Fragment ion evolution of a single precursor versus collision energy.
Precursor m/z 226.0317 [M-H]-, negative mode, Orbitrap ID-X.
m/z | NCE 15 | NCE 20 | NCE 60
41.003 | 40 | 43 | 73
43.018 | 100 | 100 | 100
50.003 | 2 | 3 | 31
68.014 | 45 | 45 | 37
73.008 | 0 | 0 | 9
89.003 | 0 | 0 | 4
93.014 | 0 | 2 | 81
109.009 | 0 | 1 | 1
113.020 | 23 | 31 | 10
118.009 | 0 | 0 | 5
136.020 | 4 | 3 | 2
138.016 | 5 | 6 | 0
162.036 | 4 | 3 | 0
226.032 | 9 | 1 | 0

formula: C10H7F2NO3
smiles: c1(C2=NOC(C(=O)O)C2)cc(F)ccc1F
